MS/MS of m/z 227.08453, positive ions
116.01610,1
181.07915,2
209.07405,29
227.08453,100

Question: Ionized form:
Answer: [M+H]+
Question: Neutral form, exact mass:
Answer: 226.0776
Question: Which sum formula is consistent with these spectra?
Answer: C10H14N2O2S
Question: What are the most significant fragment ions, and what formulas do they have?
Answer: 209.07405 C10H13N2OS+
Question: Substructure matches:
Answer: carboxylic acid, piperidine, thiazole
Question: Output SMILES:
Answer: Cc1csc(N2CCCC(C(=O)O)C2)n1
Question: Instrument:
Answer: Orbitrap ID-X
Question: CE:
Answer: NCE 20
